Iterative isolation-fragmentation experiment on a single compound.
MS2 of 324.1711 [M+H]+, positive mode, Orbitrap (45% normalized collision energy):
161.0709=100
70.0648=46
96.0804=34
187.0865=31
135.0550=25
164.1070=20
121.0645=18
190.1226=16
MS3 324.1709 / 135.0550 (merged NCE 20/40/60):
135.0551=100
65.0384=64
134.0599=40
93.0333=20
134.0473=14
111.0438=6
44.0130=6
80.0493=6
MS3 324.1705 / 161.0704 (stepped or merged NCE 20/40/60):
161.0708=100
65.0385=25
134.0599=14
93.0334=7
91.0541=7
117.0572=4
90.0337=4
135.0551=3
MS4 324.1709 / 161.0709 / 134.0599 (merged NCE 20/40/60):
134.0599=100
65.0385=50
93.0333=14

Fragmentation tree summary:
C19H22N3O2+, minus C12H15NO gives C7H7N2O+
C19H22N3O2+, minus C10H13NO gives C9H9N2O+, minus CHN gives C8H8NO+
Formula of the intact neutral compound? C19H21N3O2
In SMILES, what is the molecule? c1ccc(OCCN2CCN(c3nc4ccccc4o3)CC2)cc1
